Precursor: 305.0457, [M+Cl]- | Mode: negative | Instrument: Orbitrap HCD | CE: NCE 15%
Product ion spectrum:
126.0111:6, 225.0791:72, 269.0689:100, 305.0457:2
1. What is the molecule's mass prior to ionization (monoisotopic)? 270.0771
2. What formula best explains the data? C12H15ClN2O3
3. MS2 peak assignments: 269.0689 C12H14ClN2O3-, 225.0791 C11H14ClN2O-, 126.0111 C6H5ClN-
4. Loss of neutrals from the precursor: ClH (hydrogen chloride) to 269.0689
5. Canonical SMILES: c1(C(=O)O)cc(NC(=O)NC(C)(C)C)ccc1Cl
